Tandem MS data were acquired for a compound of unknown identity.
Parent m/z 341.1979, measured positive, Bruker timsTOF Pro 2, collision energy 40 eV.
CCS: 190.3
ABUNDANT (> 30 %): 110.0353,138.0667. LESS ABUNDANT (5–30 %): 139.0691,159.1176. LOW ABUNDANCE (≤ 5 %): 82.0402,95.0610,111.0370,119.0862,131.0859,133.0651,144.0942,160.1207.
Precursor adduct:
[M+H]+
From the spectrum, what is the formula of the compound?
C19H24N4O2
What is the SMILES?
CCn1cc(NC(=O)C(=O)N2CCCC2c2cccc(C)c2C)cn1
